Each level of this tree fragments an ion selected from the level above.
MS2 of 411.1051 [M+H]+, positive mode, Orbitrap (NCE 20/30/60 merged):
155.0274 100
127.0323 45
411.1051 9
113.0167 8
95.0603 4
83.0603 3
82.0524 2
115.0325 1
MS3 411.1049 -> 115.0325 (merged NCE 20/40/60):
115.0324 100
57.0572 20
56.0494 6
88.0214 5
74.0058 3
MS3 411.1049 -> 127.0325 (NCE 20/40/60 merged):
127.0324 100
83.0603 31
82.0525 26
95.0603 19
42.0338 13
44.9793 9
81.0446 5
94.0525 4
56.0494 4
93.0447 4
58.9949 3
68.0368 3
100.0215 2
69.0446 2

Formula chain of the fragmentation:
C21H20ClN4OS+ -(C17H13ClN2O)-> C4H7N2S+
C21H20ClN4OS+ -(C16H13ClN2O)-> C5H7N2S+
Question: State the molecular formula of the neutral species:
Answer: C21H19ClN4OS
Question: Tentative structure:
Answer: Cn1ccnc1SCC(=O)N1N=C(c2ccccc2)CC1c1ccc(Cl)cc1
